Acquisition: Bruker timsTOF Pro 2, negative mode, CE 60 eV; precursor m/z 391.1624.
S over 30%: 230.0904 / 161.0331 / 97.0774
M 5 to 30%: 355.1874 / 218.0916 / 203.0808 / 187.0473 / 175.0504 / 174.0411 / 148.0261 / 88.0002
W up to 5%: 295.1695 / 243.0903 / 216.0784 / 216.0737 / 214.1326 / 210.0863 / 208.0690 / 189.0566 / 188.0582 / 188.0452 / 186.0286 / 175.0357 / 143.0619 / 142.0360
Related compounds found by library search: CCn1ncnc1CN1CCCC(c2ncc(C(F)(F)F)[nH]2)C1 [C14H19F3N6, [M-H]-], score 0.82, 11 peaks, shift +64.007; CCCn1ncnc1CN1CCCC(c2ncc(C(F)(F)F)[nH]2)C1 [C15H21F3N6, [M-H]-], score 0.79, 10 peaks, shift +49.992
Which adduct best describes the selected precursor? [M+Cl]-
Candidate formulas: C16H23F3N6 (-1.8 ppm), C12H29ClN6O4 (-2.5 ppm), C14H25FN8S (+6.5 ppm), C14H33N2O4PS (+8.8 ppm); 48 CHNOPSFCl formulas within 10 ppm
Deduce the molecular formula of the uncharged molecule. C16H23F3N6
Molecular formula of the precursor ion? C16H23ClF3N6-
Exercise: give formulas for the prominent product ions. 230.0904 C10H11F3N3-, 187.0473 C8H6F3N2-, 161.0331 C6H4F3N2-
Give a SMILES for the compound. CC(C)Cn1ncnc1CN1CCCC(c2ncc(C(F)(F)F)[nH]2)C1
